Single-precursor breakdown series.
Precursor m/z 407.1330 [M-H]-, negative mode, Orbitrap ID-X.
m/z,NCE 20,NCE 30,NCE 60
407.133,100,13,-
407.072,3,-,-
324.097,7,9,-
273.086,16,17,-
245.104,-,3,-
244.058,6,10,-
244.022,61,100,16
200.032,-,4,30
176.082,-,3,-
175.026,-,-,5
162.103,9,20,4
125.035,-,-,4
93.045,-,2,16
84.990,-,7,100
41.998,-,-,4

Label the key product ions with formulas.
273.086 C12H12F3N2O2-; 244.022 C10H5F3NO3-; 162.103 C9H12N3-
Which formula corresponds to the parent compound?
C19H19F3N4O3
Compound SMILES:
c1cc(C(=O)NCC(=O)N2CCN(c3ccccn3)CC2)ccc1OC(F)(F)F
Name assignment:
N-{2-OXO-2-[4-(PYRIDIN-2-YL)PIPERAZIN-1-YL]ETHYL}-4-(TRIFLUOROMETHOXY)BENZAMIDE
